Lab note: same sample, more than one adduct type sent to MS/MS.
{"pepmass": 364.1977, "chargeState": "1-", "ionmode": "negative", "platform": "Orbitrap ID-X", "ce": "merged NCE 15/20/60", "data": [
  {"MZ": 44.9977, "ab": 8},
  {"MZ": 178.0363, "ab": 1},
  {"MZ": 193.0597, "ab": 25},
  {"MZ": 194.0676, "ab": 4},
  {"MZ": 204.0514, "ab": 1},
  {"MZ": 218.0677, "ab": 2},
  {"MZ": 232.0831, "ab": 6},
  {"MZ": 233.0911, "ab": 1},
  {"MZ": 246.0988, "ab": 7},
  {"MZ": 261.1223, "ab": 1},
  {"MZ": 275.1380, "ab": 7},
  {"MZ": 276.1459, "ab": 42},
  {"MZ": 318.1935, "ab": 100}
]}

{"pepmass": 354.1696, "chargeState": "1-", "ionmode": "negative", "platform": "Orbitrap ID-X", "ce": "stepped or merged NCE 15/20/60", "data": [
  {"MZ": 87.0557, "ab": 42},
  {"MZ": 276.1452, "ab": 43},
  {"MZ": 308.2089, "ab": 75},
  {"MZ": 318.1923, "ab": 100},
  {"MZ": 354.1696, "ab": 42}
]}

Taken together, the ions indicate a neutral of 319.1995 from 364.1977 as [M+HCOO]-, 319.2002 from 354.1696 as [M+Cl]-.
Q: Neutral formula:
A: C16H25N5O2
Q: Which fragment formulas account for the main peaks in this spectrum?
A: from the [M+HCOO]- precursor, 318.1935 C16H24N5O2-, 276.1459 C13H18N5O2-, 246.0988 C11H12N5O2-, 232.0831 C10H10N5O2-, 193.0597 C7H7N5O2-
Q: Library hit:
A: 8-(cyclohexylamino)-7-isopropyl-1,3-dimethyl-3,7-dihydro-1H-purine-2,6-dione
Q: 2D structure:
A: CC(C)n1c(NC2CCCCC2)nc2c1c(=O)n(C)c(=O)n2C
